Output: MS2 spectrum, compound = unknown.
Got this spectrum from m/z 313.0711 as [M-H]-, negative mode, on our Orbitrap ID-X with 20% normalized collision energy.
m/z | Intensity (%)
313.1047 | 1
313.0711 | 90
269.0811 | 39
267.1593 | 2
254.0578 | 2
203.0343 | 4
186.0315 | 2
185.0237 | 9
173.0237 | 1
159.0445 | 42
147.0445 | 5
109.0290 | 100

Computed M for [M-H]-: 313.0711 + 1.0073 = 314.0784
Only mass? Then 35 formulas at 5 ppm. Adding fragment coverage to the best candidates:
C15H16F2O3S -1.4 ppm, 99%
C17H14O6 -2.1 ppm, 99%
C8H16FN4O6P -2.5 ppm, 99%
Tie-break: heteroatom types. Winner C17H14O6 (-2.1 ppm, RDBE 11); runner-up C15H16F2O3S needs more element kinds.
Main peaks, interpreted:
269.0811 C16H13O4-, loss of carbon dioxide (CO2)
185.0237 C11H5O3-, loss of C6H8O3
159.0445 C10H7O2-, loss of C7H6O4
147.0445 C9H7O2-, loss of C8H6O4
109.0290 C6H5O2-, loss of C11H8O4
Structural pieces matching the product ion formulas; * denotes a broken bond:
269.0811 *C=Cc1ccc(O)c(O)c1C=Cc1ccc(O)c(O)c1
159.0445 *C=Cc1ccc(O)c(O)c1C=C*
109.0290 *c1ccc(O)c(O)c1
Output: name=salvianolic acid F; formula=C17H14O6; smiles=O=C(O)C=Cc1ccc(O)c(O)c1C=Cc1ccc(O)c(O)c1
Superclass/class: Phenylpropanoids and polyketides > Stilbenes
